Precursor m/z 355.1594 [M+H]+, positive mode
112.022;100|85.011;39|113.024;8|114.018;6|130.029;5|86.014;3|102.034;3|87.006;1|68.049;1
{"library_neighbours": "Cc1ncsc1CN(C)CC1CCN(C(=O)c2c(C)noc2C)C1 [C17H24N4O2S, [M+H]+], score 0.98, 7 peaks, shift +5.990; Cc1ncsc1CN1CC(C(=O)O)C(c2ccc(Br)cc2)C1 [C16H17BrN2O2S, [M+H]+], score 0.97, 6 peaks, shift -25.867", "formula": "C19H22N4OS", "groups": "amide, tertiary amine, nitrile, benzene ring, pyrrolidine, thiazole", "smiles": "Cc1ncsc1CN(C)CC1CCN(C(=O)c2ccc(C#N)cc2)C1", "name": "4-[3-({methyl[(4-methyl-1,3-thiazol-5-yl)methyl]amino}methyl)pyrrolidine-1-carbonyl]benzonitrile", "instrument": "Bruker timsTOF Pro 2", "collision_energy": "60 eV", "ccs": "186.1"}
